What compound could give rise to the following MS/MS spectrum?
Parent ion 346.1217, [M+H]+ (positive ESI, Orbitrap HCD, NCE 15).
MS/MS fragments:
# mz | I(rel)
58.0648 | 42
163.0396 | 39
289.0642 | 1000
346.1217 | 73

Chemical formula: C17H19N3O3S. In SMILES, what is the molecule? CCN1CCc2nc(NC(=O)c3ccc(C(=O)OC)cc3)sc2C1. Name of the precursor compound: METHYL 4-({5-ETHYL-4H,5H,6H,7H-[1,3]THIAZOLO[5,4-C]PYRIDIN-2-YL}CARBAMOYL)BENZOATE.
